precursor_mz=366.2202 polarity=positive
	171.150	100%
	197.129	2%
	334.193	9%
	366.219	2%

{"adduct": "[M+H]+", "formula": "C19H28FN3O3", "precursor_ion": "C19H29FN3O3+", "smiles": "COC(CNC(=O)N1CCN(C2CCOCC2)CC1)c1ccc(F)cc1", "instrument": "Bruker timsTOF Pro 2", "collision_energy": "20 eV"}
